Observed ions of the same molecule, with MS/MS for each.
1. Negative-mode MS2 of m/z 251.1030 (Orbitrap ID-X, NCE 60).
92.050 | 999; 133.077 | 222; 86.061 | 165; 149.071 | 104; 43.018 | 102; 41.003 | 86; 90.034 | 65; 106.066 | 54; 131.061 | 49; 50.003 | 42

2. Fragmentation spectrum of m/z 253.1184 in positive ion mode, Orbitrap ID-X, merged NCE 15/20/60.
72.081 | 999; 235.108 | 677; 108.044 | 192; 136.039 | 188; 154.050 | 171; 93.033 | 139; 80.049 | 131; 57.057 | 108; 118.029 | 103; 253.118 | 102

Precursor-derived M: 252.1103 from 251.1030 as [M-H]-; 252.1111 from 253.1184 as [M+H]+.
1. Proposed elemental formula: C12H16N2O4
2. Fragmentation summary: from the [M-H]- precursor, 149.071 C8H9N2O-, 133.077 C8H9N2-, 92.050 C6H6N-, 86.061 C4H8NO-, 43.018 C2H3O-
3. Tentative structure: Cc1nc(C(=O)N(C)CC(C)O)ccc1C(=O)O
